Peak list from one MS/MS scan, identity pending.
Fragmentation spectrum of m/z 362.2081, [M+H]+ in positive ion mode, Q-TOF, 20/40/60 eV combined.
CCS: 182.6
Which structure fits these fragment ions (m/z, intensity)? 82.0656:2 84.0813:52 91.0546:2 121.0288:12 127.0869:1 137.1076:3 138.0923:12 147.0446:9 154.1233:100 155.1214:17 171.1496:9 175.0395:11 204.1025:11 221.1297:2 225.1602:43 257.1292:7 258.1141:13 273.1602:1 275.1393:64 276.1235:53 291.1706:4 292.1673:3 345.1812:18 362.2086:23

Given [M+H]+, one obtains M = 362.2081 - 1.0073 = 361.2008 Da.
At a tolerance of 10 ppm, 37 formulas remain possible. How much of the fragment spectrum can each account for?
C12H27N9O2S -0.1 ppm, 77%
C19H27N3O4 +1.8 ppm, 96%
C14H28ClN7O2 +4.2 ppm, 89%
C13H28N7O3P +4.7 ppm, 89%
The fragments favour C19H27N3O4 (+1.8 ppm; RDBE 8).
Subformula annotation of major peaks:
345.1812 C19H25N2O4+, loss of ammonia (H3N)
275.1393 C15H19N2O3+, loss of C4H9NO
258.1141 C15H16NO3+, loss of C4H12N2O
225.1602 C12H21N2O2+, loss of C7H7NO2
154.1233 C9H16NO+, loss of C10H12N2O3
121.0288 C7H5O2+, loss of C12H23N3O2
84.0813 C5H10N+, loss of C14H18N2O4; tetrahydropyridinium (piperidine type)
Fragment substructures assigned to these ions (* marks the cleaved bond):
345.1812 *C(=O)c1ccccc1OCCC(=O)N1CCCC(NC(=O)CCC)C1
275.1393 *C1CCCN(C(=O)CCOc2ccccc2C(N)=O)C1
258.1141 *C(=O)c1ccccc1OCCC(=O)N1CCCC(*)C1
225.1602 *CCC(=O)N1CCCC(NC(=O)CCC)C1
Solution: 2-[3-(3-butanamidopiperidin-1-yl)-3-oxopropoxy]benzamide (C19H27N3O4), SMILES CCCC(=O)NC1CCCN(C(=O)CCOc2ccccc2C(N)=O)C1.
